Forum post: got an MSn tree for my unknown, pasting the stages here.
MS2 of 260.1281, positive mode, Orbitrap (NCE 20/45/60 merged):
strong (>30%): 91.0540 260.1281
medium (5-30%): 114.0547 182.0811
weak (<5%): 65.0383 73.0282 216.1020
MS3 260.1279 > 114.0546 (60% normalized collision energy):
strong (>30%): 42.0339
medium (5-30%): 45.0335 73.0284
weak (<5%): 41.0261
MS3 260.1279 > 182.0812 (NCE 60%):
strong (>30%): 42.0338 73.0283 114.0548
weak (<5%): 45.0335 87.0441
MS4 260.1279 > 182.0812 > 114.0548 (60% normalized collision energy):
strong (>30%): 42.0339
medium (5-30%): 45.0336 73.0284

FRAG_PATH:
C15H18NO3+ -(C10H10O)-> C5H8NO2+
C15H18NO3+ -(C6H6)-> C9H12NO3+ -(C4H4O)-> C5H8NO2+
ADDUCT: [M+H]+
FORMULA: C15H17NO3
SMILES: c1cccc(CN2CC3(OCCO3)C3(CC3)C2=O)c1
